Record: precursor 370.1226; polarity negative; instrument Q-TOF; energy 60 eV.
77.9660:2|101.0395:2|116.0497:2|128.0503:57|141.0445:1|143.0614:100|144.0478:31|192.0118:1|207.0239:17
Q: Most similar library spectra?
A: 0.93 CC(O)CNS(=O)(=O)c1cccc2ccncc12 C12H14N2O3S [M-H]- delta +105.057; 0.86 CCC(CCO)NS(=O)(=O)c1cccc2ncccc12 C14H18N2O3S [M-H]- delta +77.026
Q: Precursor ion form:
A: [M-H]-
Q: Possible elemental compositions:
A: C19H21N3O3S (-1.3 ppm), C11H19F6N3O4 (+5.1 ppm), C15H22F4NO3P (+6.8 ppm); 96 CHNOPSFCl formulas within 10 ppm
Q: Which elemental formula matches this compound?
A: C19H21N3O3S
Q: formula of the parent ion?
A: C19H20N3O3S-
Q: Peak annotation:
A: 143.0614 C9H7N2-; 128.0503 C9H6N-
Q: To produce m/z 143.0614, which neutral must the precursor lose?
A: C10H13NO3S
Q: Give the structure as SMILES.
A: o1nc(C2CCCCC2)c(C)c1NS(=O)(=O)c1cccc2cnccc12
